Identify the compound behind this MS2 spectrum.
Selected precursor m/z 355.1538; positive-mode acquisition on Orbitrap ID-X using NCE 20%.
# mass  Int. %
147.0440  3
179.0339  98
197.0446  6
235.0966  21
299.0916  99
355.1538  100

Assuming [M+H]+, what neutral mass results? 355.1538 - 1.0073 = 354.1465 Da.
Considering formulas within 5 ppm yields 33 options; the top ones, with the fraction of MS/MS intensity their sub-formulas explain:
C19H24F2O2S 0.0 ppm, 100%
C21H22O5 -0.6 ppm, 100%
C15H23N4O4P +2.3 ppm, 54%
C16H25F3O3S -3.2 ppm, 55%
C18H23FO6 -3.8 ppm, 56%
Result: C21H22O5 (-0.6 ppm, RDBE 11). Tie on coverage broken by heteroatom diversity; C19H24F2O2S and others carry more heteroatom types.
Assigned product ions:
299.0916 C17H15O5+, loss of butene (C4H8)
235.0966 C13H15O4+, loss of C8H8O
179.0339 C9H7O4+, loss of C12H16O
Suggested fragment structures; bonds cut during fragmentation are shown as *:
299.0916 *Cc1c(O)cc(OC)c2c1OC(c1ccc(O)cc1)CC2=O
235.0966 *Oc1c(CC=C(C)C)c(O)cc(OC)c1C(*)=O
What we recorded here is Isoxanthohumol(Sophora), with formula C21H22O5 and SMILES COc1cc(O)c(CC=C(C)C)c2c1C(=O)CC(c1ccc(O)cc1)O2.
Biosynthesis-based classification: Shikimates and Phenylpropanoids; Flavonoids; Flavanones
Genus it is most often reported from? Humulus
